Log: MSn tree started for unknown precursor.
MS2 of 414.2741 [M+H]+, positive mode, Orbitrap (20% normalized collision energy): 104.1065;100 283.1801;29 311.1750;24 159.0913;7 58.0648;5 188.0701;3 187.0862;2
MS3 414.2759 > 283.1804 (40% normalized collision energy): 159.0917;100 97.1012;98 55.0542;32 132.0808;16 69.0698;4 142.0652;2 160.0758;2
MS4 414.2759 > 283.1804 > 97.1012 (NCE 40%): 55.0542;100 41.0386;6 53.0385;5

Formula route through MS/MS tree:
C24H36N3O3+ -(C6H13NO2)-> C18H23N2O+ -(C11H10N2O)-> C7H13+
Formula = C24H35N3O3
Name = N-(3-ETHOXYPROPYL)-3-(1H-INDOL-3-YL)-2-[(4-METHYLCYCLOHEXYL)FORMAMIDO]PROPANAMIDE
Smiles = CCOCCCNC(=O)C(Cc1c[nH]c2ccccc12)NC(=O)C1CCC(C)CC1
